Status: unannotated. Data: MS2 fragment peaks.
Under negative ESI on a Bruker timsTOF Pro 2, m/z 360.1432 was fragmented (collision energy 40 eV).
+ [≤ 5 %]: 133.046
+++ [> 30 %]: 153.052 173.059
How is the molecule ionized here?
[M+HCOO]-
Which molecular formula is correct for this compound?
C16H20F3NO2
Structure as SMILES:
CC(CNC(=O)C1CCOCC1)c1ccc(C(F)(F)F)cc1
